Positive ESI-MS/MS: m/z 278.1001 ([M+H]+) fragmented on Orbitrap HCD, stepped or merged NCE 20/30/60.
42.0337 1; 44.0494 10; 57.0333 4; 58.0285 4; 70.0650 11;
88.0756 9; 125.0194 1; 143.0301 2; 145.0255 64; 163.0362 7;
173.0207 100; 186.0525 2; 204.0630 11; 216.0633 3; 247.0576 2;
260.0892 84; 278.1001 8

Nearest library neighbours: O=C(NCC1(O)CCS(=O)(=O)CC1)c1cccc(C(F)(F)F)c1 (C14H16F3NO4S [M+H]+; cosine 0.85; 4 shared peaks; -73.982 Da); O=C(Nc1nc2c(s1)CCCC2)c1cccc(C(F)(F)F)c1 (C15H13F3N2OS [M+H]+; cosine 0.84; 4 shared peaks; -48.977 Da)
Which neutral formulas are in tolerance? C12H14F3NO3 (+0.9 ppm), C18H15NS (+1.1 ppm), C8H13F2N7S (+2.5 ppm), C10H19N3O2S2 (+3.4 ppm); 14 CHNOPSFCl formulas within 5 ppm
Based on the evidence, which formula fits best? C12H14F3NO3
Anyone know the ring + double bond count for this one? 5
What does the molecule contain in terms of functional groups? amide, alcohol, benzene ring, aryl fluoride
What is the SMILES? CN(CC(O)CO)C(=O)c1ccc(C(F)F)c(F)c1
